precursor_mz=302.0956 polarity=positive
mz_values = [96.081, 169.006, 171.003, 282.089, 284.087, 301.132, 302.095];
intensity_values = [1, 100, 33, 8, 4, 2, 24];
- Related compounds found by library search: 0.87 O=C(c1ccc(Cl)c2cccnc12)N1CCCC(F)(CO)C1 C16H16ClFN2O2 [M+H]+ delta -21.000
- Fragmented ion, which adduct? [M+H]+
- Formula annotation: C14H17ClFNO3
- What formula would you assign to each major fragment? 282.089 C14H17ClNO3+
- Which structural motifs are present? amide; alcohol; methoxy; benzene ring; piperidine; aryl chloride
- Structure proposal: C(O)C1(F)CCCN(C(=O)c2c(Cl)cccc2OC)C1
- MS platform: Bruker timsTOF Pro 2
- Which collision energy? 20 eV
- Collision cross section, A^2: 160.1
